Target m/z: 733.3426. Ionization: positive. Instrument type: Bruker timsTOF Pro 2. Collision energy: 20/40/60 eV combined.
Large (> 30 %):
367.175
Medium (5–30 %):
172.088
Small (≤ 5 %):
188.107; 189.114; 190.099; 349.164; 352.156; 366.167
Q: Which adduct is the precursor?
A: [2M+H]+
Q: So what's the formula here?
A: C18H21F3N4O
Q: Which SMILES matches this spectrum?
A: Cn1cc(Nc2cccc(NC(=O)C3CCCCC3C(F)(F)F)c2)cn1
Q: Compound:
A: rac-(1R,2R)-N-{3-[(1-methyl-1H-pyrazol-4-yl)amino]phenyl}-2-(trifluoromethyl)cyclohexane-1-carboxamide
